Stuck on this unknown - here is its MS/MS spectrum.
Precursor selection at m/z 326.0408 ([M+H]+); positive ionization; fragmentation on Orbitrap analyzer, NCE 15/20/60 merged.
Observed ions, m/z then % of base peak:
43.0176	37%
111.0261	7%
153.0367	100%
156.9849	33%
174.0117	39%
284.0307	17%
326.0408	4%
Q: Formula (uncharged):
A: C15H13ClFNO2S
Q: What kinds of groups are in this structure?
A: amide; ketone; benzene ring; thiophene; aryl fluoride; aryl chloride
Q: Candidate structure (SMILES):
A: CC(=O)c1ccc(CCNC(=O)c2c(F)cccc2Cl)s1
